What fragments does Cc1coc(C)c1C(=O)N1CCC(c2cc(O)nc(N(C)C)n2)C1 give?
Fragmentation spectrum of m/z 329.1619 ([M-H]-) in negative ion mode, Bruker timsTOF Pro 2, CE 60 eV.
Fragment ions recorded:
+++ (30-100%): [164.0827]
++ (5-30%): [207.1248, 205.1106, 178.0972]
+ (0-5%): [190.0992, 176.0820, 165.0778, 135.0554, 134.0346, 133.0403, 121.0396]
Collision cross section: 198.4
